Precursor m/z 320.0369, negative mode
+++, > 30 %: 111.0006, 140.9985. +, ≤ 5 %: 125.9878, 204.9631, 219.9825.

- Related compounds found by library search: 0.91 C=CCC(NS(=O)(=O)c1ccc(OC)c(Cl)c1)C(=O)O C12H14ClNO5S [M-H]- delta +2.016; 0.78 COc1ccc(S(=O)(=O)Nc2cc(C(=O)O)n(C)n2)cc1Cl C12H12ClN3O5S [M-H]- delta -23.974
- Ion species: [M-H]-
- Possible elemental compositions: C12H16ClNO5S (+1.3 ppm), C9H15Cl2F2N3O3 (-5.2 ppm), C11H17ClN3O2PS (-8.1 ppm); 83 CHNOPSFCl formulas within 10 ppm
- Elemental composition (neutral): C12H16ClNO5S
- Molecular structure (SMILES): CCCC(NS(=O)(=O)c1ccc(OC)c(Cl)c1)C(=O)O
- Known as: 2-(3-chloro-4-methoxybenzenesulfonamido)pentanoic acid
- MS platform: Bruker timsTOF Pro 2
- Energy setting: 60 eV
- Collision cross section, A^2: 171.8
